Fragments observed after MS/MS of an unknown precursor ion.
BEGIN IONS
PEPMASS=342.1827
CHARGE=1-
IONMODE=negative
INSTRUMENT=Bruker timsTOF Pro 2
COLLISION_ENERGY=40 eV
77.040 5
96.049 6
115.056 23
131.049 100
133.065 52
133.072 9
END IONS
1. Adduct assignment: [M-H]-
2. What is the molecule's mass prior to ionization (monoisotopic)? 343.1896
3. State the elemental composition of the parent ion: C19H24N3O3-
4. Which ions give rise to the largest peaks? 133.065 C9H9O-, 131.049 C9H7O-, 115.056 C9H7-, 77.040 C6H5-
5. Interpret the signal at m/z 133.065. C9H9O-
6. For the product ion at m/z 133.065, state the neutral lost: C10H15N3O2
7. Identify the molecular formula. C19H25N3O3
8. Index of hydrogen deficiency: 9
9. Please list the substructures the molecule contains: urea, benzene ring, morpholine
10. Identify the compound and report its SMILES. Cc1onc(C)c1CNC(=O)N1CCOC(CCc2ccccc2)C1
